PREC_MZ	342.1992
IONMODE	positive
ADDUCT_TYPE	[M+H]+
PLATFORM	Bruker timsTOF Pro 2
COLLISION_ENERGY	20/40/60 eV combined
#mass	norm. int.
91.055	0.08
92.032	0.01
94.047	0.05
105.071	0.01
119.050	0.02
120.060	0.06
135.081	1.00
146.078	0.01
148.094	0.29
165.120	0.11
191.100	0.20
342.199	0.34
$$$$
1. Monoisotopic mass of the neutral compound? 341.1915
2. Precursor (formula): C17H26F2N3O2+
3. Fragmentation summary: 191.100 C8H13F2N2O+, 165.120 C7H15F2N2+, 148.094 C7H12F2N+, 135.081 C9H11O+, 120.060 C5H8F2N+
4. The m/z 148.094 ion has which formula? C7H12F2N+
5. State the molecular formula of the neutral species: C17H25F2N3O2
6. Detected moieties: methoxy, tertiary amine, urea, benzene ring, piperidine
7. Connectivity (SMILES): COc1ccc(CNC(=O)NC2CCN(CC(F)F)CC2)cc1C
8. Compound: 1-[1-(2,2-difluoroethyl)piperidin-4-yl]-3-[(4-methoxy-3-methylphenyl)methyl]urea
